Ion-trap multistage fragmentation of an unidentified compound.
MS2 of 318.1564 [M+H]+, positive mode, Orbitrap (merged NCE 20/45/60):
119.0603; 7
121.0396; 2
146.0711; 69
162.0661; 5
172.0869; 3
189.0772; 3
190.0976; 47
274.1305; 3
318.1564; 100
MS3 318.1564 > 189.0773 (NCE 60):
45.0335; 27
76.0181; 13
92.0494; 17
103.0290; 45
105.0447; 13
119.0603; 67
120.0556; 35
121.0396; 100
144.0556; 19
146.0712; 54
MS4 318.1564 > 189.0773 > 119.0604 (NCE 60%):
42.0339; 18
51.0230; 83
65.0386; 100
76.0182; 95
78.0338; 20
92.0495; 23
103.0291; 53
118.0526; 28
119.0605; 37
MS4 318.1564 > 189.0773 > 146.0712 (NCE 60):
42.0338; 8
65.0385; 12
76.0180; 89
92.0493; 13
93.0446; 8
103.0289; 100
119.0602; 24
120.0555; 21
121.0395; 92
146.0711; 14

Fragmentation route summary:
C15H20N5O3+ -(C6H11NO2)-> C9H9N4O+ -(C2H2N2O)-> C7H7N2+
C15H20N5O3+ -(C6H11NO2)-> C9H9N4O+ -(CHNO)-> C8H8N3+
{"formula": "C15H19N5O3", "smiles": "CC(C)NC(=O)c1nc(-c2ccnc(N3CCOCC3)c2)no1", "name": "3-[2-(MORPHOLIN-4-YL)PYRIDIN-4-YL]-N-(PROPAN-2-YL)-1,2,4-OXADIAZOLE-5-CARBOXAMIDE"}
